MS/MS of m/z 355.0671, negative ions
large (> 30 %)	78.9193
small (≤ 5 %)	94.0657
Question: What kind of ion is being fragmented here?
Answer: [M-H]-
Question: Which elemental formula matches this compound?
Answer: C15H21BrN2O3
Question: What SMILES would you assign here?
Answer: CCOC1CC(CO)(NC(=O)c2ccncc2Br)C1(C)C
Question: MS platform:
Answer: Bruker timsTOF Pro 2
Question: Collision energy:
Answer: 60 eV
Question: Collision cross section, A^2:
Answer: 174.5
